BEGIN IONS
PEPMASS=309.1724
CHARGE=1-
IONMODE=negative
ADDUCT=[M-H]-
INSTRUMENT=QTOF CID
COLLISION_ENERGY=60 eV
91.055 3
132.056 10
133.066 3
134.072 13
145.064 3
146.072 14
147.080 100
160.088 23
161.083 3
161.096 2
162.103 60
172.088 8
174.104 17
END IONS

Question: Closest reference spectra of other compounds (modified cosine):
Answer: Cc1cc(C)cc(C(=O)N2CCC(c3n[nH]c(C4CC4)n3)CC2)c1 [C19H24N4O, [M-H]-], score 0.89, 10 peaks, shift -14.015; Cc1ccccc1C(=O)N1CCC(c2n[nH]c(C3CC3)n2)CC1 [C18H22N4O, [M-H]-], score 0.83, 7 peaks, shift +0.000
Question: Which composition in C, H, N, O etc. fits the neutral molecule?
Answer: C18H22N4O
Question: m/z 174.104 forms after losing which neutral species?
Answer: C8H9NO
Question: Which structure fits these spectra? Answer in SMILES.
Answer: c1ccc(C)cc1C(=O)N1CCC(c2n[nH]c(C3CC3)n2)CC1
